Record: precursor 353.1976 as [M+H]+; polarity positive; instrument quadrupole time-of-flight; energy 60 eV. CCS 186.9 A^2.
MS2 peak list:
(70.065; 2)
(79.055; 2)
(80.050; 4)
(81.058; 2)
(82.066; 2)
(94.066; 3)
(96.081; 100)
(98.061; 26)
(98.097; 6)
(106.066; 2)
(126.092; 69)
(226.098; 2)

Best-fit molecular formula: C20H24N4O2
What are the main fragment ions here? 126.092 C7H12NO+, 98.097 C6H12N+, 98.061 C5H8NO+, 96.081 C6H10N+, 80.050 C5H6N+
What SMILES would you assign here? O=C(CN1CCOCC12CC2)Nc1cc(C2CC2)nn1-c1ccccc1
Any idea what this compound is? N-(3-cyclopropyl-1-phenyl-1H-pyrazol-5-yl)-2-{7-oxa-4-azaspiro[2.5]octan-4-yl}acetamide
